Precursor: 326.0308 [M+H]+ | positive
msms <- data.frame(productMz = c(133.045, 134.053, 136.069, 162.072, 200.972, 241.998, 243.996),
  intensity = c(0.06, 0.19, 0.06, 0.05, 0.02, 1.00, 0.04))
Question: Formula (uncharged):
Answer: C13H13BrFN3O
Question: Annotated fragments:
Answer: 241.998 C10H10BrFN+; 162.072 C10H9FN+; 136.069 C9H9F+; 134.053 C9H7F+; 133.045 C9H6F+
Question: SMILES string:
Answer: Cc1nnc(CN2CCc3c(Br)ccc(F)c3C2)o1
Question: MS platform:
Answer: Bruker timsTOF Pro 2
Question: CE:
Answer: stepped 20/40/60 eV
Question: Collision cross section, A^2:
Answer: 163.4
